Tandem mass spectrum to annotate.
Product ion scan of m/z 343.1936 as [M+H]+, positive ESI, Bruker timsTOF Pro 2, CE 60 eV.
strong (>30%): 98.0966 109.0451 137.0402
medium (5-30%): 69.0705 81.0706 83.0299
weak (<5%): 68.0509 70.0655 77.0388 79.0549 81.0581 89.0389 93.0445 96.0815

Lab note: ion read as [M+H]+, so M = 343.1936 - 1.0073 = 342.1863 Da.
Mass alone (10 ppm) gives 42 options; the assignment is C19H23FN4O, error +2.1 ppm, RDBE 10.
Proposed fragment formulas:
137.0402 C8H6FO+, loss of C11H18N4
109.0451 C7H6F+, loss of C12H18N4O; fluorobenzyl
98.0966 C6H12N+, loss of C13H12FN3O
81.0706 C6H9+, loss of C13H15FN4O
69.0705 C5H9+, loss of C14H15FN4O
Product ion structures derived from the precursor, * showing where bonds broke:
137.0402 *C(=O)c1cc(C)ccc1F
109.0451 *c1cc(C)ccc1F
98.0966 *C1CCCNCC1
The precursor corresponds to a C19H23FN4O species with structure Cc1ccc(F)c(C(=O)N(Cc2cncnc2)C2CCCNCC2)c1.
